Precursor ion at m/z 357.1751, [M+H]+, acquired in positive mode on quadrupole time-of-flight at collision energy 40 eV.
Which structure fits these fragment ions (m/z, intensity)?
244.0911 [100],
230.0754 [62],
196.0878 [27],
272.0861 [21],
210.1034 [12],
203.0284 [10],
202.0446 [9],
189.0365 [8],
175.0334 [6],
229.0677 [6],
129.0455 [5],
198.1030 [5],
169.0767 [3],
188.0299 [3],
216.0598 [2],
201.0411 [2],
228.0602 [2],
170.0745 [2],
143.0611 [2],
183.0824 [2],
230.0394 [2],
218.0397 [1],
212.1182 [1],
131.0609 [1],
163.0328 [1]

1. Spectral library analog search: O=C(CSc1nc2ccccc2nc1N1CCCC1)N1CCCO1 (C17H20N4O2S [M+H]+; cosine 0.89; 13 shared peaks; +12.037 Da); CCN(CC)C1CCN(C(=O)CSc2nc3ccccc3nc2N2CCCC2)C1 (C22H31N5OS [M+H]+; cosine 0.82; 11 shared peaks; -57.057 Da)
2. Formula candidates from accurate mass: C19H24N4OS (+2.1 ppm), C17H29N2O2PS (-2.6 ppm), C24H21FN2 (-3.0 ppm), C19H21FN4O2 (+8.3 ppm), C18H23F3N2O2 (-9.4 ppm); 59 CHNOPSFCl formulas within 10 ppm
3. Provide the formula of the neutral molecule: C19H24N4OS
4. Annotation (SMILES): CC1CC(NC(=O)CSc2nc3ccccc3nc2N2CCCC2)C1
